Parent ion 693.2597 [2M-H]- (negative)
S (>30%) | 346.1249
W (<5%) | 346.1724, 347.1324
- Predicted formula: C19H19F2NO3
- Instrument: Bruker timsTOF Pro 2
- Collision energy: stepped 20/40/60 eV
- Collision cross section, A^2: 277.5
